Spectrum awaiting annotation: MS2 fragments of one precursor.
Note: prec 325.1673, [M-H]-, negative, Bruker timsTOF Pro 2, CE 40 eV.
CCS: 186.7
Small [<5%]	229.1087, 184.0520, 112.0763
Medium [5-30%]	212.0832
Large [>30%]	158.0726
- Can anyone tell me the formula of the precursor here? C18H21N4O2-
- Can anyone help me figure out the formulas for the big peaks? 212.0832 C12H10N3O-; 158.0726 C9H8N3-
- Formula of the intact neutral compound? C18H22N4O2
- Contained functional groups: amide; benzene ring; pyrazole
- In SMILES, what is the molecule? O=C(CCNC(=O)C1CCCC1)Nc1cccc(-c2ccn[nH]2)c1
